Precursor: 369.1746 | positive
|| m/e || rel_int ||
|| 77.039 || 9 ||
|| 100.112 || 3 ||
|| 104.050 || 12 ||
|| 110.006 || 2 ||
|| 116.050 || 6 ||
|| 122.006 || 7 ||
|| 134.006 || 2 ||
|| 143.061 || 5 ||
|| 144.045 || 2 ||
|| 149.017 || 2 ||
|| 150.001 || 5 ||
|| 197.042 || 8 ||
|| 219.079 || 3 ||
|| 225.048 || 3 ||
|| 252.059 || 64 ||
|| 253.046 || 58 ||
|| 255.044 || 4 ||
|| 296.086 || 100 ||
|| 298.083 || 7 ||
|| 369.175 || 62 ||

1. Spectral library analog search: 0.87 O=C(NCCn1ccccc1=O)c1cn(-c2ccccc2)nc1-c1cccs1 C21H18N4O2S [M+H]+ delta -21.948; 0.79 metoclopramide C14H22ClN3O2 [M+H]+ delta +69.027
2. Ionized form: [M+H]+
3. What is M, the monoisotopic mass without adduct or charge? 368.1671
4. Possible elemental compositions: C20H24N4OS (+0.7 ppm), C14H27Cl2FN6 (+4.1 ppm), C16H32O5S2 (-4.9 ppm), C22H22F2N2O (-7.3 ppm); 68 CHNOPSFCl formulas within 10 ppm
5. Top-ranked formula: C20H24N4OS
6. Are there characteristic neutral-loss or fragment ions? 77.039 = phenyl
7. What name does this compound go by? N-[2-(diethylamino)ethyl]-1-phenyl-3-(thiophen-2-yl)-1H-pyrazole-4-carboxamide
8. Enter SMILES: c1csc(-c2nn(-c3ccccc3)cc2C(=O)NCCN(CC)CC)c1
9. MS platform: Bruker timsTOF Pro 2
10. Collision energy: stepped 20/40/60 eV
11. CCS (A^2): 195.6
